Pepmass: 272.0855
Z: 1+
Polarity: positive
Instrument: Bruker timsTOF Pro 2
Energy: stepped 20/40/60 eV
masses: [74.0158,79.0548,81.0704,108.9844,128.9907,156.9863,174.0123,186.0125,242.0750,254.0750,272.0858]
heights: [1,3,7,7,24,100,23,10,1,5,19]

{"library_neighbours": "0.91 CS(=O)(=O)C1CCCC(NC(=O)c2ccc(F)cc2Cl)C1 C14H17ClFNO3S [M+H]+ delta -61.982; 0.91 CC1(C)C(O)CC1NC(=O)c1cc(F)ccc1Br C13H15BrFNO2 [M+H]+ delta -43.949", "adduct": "[M+H]+", "formula": "C13H15ClFNO2", "fragments": "174.0123 C7H6ClFNO+; 156.9863 C7H3ClFO+; 128.9907 C6H3ClF+", "smiles": "O=C(NCCC1CCCO1)c1ccc(Cl)cc1F"}
